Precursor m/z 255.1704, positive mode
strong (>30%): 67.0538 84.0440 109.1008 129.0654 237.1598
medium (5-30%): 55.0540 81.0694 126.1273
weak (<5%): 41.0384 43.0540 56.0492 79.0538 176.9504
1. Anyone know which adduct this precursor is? [M+H]+
2. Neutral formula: C13H22N2O3
3. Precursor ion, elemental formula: C13H23N2O3+
4. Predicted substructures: amide; lactam; alcohol
5. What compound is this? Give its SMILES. O=C(NCC1(O)CCCC(C)C1)C1CCC(=O)N1
6. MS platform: Orbitrap ID-X
7. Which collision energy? NCE 15/20/60 merged
